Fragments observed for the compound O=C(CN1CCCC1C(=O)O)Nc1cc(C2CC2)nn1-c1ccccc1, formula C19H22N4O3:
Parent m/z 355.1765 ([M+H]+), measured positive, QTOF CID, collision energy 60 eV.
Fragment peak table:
strong (>30%): 100.077 [C5H10NO+]
medium (5-30%): 70.066 [C4H8N+] 79.055 [C6H7+] 106.066 128.071 [C6H10NO2+] 133.078 134.073 [C7H8N3+] 159.092 200.119 [C12H14N3+]
weak (<5%): 156.082 159.080 168.069 [C11H8N2+]
CCS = 184.4
